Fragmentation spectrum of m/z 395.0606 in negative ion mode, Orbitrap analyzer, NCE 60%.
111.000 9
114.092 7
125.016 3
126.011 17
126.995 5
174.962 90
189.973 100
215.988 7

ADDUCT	[M+Cl]-
FORMULA	C15H21ClN2O4S
SMILES	N(CC1(O)CCCC1)C(=O)C(C)NS(=O)(=O)c1ccc(Cl)cc1
